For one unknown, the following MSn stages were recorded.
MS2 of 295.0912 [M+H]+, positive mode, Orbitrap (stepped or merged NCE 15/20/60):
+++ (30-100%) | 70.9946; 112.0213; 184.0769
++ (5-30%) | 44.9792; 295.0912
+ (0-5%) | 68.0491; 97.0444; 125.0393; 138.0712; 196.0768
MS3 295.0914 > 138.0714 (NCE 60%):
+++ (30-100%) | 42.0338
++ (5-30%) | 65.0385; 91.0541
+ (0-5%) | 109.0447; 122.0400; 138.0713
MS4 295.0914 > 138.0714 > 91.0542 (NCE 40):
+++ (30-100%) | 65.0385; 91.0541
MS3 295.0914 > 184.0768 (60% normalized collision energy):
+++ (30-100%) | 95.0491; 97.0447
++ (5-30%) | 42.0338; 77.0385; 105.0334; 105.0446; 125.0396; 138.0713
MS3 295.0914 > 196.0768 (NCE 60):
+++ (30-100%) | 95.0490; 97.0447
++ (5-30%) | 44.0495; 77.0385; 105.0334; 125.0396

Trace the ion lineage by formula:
C14H16FN2O2S+ -(C6H7NO2S)-> C8H9FN+ -(CH2FN)-> C7H7+
C14H16FN2O2S+ -(C5H5NS)-> C9H11FNO2+
C14H16FN2O2S+ -(C4H5NS)-> C10H11FNO2+
What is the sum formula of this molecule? C14H15FN2O2S. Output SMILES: Cc1ncc(CN(C)C(C(=O)O)c2ccccc2F)s1.
